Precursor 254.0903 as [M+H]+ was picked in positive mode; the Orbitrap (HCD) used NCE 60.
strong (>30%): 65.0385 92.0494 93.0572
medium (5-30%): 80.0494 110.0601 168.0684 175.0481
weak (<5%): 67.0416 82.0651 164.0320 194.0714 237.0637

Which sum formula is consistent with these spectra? C12H10F3N3
Compound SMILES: FC(F)(F)c1ccnc(NCc2cccnc2)c1
Proposed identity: N-[(pyridin-3-yl)methyl]-4-(trifluoromethyl)pyridin-2-amine
